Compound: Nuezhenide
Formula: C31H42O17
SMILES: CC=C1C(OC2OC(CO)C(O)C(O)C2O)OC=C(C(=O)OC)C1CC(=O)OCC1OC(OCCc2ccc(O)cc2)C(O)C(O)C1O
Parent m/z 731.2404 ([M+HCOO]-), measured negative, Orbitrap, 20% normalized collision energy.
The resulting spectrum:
{"ions": [[59.0135,14],[71.0134,14],[89.0240,37],[101.0241,35],[113.0240,11],[119.0346,19],[143.0351,8],[161.0455,10],[179.0555,34],[223.0603,66],[299.1118,100],[421.1482,44],[453.1390,57],[523.1806,55]]}
